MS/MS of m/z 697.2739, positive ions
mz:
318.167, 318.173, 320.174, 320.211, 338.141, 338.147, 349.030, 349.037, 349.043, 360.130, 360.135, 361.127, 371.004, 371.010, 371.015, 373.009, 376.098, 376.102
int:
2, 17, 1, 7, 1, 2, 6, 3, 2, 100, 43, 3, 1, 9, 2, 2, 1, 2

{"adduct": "[2M+Na]+", "formula": "C19H19N3O3", "instrument": "Bruker timsTOF Pro 2", "collision_energy": "20 eV", "ccs": "253.1"}
